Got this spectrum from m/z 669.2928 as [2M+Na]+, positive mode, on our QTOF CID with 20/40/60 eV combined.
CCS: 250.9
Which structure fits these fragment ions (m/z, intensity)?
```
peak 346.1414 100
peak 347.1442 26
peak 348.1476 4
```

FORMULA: C20H21NO3
PRECURSOR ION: C40H42N2NaO6+
